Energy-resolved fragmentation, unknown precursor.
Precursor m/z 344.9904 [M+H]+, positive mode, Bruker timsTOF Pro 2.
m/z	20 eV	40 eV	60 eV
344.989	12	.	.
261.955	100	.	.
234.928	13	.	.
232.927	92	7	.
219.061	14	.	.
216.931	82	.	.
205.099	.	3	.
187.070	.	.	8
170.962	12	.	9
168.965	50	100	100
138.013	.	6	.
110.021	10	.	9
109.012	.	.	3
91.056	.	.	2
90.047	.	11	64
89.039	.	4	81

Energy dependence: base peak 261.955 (C8H9BrNO2S+) at low CE -> 168.965 (C7H6Br+) at high CE.
- Assign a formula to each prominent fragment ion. 261.955 C8H9BrNO2S+, 232.927 C7H6BrO2S+, 219.061 C11H11N2OS+, 168.965 C7H6Br+, 90.047 C7H6+, 89.039 C7H5+
- What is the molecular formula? C12H13BrN2O3S
- Please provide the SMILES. C#CCNC(=O)CNS(=O)(=O)c1ccc(Br)cc1C
- Chemical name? 2-(4-bromo-2-methylbenzenesulfonamido)-N-(prop-2-yn-1-yl)acetamide
